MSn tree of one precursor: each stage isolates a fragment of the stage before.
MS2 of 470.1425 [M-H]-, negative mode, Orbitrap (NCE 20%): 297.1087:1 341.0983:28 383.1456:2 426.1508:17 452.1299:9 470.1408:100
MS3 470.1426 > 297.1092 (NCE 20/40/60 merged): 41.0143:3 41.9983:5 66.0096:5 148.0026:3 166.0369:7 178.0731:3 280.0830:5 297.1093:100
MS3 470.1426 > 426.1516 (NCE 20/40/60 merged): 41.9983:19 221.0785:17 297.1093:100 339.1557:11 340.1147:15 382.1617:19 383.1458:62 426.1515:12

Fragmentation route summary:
C20H20N7O7- -(CO2)-> C19H20N7O5-
Question: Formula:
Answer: C20H21N7O7
Question: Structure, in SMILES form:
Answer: Nc1nc(=O)c2c([nH]1)NCC1CN(c3ccc(C(=O)NC(CCC(=O)O)C(=O)O)cc3)C(=O)N21
